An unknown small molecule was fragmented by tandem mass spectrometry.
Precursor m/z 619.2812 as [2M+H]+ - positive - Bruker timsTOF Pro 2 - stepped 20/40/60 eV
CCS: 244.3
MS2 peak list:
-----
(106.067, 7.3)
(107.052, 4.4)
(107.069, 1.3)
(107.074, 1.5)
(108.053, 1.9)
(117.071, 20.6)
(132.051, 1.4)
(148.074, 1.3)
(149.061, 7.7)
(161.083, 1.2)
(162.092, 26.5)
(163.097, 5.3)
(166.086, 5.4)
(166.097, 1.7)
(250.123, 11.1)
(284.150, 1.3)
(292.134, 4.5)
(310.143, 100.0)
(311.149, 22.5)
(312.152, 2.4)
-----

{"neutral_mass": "309.1365", "precursor_ion": "C38H39N2O6+", "fragments": "162.092 C10H12NO+; 149.061 C9H9O2+; 117.071 C9H9+; 106.067 C7H8N+", "formula": "C19H19NO3", "rdbe": "11", "groups": "carboxylic acid, amide, benzene ring", "smiles": "O=C(O)CC(NC(=O)C1CCc2ccccc21)c1ccccc1"}
